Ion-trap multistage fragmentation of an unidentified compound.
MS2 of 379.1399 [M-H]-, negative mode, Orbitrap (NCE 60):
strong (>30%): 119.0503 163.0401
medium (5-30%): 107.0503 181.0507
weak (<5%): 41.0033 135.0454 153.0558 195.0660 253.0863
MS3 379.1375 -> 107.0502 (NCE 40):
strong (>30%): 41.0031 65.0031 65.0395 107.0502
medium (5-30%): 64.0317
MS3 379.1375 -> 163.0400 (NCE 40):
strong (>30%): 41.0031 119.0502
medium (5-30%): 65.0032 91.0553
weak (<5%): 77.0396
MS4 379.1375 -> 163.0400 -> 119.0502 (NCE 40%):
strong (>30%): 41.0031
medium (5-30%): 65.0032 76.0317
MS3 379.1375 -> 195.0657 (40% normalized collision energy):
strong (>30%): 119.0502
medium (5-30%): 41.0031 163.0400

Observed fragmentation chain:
C19H23O8- -(C12H16O7)-> C7H7O-
C19H23O8- -(C10H16O5)-> C9H7O3- -(CO2)-> C8H7O-
C19H23O8- -(C9H12O4)-> C10H11O4-
{"formula": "C19H24O8", "class": "Benzenoids > Benzene and substituted derivatives > Benzoic acids and derivatives", "smiles": "C1(O)C(O)=C(C)C(=O)C(Oc2c(C)c(O)cc(C)c2C(=O)OC)C1(C)OC", "name": "methyl 2-(4,5-dihydroxy-6-methoxy-3,6-dimethyl-2-oxocyclohex-3-en-1-yl)oxy-4-hydroxy-3,6-dimethylbenzoate"}
